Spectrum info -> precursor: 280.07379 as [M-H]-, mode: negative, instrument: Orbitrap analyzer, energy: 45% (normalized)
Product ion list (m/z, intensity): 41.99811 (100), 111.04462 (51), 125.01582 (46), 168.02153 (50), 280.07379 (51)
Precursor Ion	C14H15ClNO3-
Formula	C14H16ClNO3
Rdbe	7
Groups	carboxylic acid, amide, benzene ring, aryl chloride
Smiles	C1(NC(=O)c2ccc(C)c(Cl)c2)CCC(C(=O)O)C1
